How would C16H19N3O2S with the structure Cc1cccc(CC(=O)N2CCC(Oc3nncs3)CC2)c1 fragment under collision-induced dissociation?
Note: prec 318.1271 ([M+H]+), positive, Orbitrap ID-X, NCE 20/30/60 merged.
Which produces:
strong (>30%): 84.080 [C5H10N+] 105.070 [C8H9+] 186.069 [C7H12N3OS+] 318.127 [C16H20N3O2S+]
medium (5-30%): 56.049 [C3H6N+]
weak (<5%): 55.054 [C4H7+] 79.054 [C6H7+] 169.043 [C7H9N2OS+]
